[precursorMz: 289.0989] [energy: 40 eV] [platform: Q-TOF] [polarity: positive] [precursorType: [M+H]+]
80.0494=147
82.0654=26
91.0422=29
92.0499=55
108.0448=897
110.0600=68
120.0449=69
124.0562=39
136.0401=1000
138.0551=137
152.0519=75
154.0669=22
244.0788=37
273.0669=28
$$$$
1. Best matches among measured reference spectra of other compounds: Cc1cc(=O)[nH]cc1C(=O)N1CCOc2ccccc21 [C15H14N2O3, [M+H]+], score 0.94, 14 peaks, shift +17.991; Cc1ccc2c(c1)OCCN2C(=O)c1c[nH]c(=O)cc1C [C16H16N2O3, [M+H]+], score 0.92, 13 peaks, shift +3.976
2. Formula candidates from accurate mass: C15H13FN2O3 (+2.1 ppm), C10H14ClFN6O (+5.1 ppm), C9H15F3N2O5 (-5.8 ppm), C7H18ClFN6OS (-6.6 ppm); 47 CHNOPSFCl formulas within 10 ppm
3. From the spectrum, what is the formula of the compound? C15H13FN2O3
4. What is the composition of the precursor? C15H14FN2O3+
5. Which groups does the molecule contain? amide; benzene ring; pyridine; aryl fluoride
6. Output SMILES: Cc1cc(=O)[nH]cc1C(=O)N1CCOc2cc(F)ccc21
